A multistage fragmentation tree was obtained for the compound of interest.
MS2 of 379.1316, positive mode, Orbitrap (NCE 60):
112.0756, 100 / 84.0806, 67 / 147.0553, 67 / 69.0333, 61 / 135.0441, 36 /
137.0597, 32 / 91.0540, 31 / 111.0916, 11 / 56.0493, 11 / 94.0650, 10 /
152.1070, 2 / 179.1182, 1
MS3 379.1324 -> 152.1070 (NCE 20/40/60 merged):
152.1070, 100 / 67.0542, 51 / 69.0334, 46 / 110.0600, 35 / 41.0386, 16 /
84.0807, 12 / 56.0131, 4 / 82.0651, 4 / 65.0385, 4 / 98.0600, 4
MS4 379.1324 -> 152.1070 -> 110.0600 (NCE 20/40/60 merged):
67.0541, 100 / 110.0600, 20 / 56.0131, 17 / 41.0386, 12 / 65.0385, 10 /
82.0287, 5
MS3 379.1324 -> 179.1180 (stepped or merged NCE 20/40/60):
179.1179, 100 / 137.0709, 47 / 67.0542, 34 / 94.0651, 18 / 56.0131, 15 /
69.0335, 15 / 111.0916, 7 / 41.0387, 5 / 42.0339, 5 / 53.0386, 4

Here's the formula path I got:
C18H23N2O5S+ -(C9H9NO4S)-> C9H14NO+ -(C3H6)-> C6H8NO+
C18H23N2O5S+ -(C8H8O4S)-> C10H15N2O+
adduct: [M+H]+
formula: C18H22N2O5S
smiles: O=C(NS(=O)(=O)c1ccc2c(c1)CCO2)C1CCN(C(=O)C2CC2)CC1
